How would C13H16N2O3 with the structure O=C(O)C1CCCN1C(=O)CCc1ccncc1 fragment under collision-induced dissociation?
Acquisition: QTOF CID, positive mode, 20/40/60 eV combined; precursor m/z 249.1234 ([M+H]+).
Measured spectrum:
short (below 5%) at m/z 78.0339 [C5H4N+], 112.0762 [C6H10NO+].
medium (5-30%) at m/z 70.0652 [C4H8N+], 77.0388 [C6H5+], 93.0576 [C6H7N+], 116.0713 [C5H10NO2+], 134.0603 [C8H8NO+], 152.0710 [C8H10NO2+].
tall (above 30% of base peak) at m/z 106.0655 [C7H8N+], 249.1237 [C13H17N2O3+].
CCS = 155.5
